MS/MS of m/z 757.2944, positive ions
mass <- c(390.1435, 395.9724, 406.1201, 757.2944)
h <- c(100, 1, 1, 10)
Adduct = [2M+Na]+
Formula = C20H21N3O4
Fragments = 390.1435 C20H21N3NaO4+
Instrument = Bruker timsTOF Pro 2
Collision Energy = 20 eV
Ccs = 273.0
